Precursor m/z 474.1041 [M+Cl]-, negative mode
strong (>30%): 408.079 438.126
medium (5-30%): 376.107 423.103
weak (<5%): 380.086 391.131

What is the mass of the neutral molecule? 439.1354
State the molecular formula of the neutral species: C26H21N3O2S
Which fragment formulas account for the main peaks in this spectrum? 438.126 C26H20N3O2S-, 423.103 C25H17N3O2S-
Based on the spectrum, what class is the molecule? Imidazoles
What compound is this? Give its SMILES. COc1ccc2cc(-c3nc(-c4ccc([S+](C)[O-])cc4)[nH]c3-c3ccncc3)ccc2c1
Instrument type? Orbitrap ID-X
Collision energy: NCE 15/20/60 merged
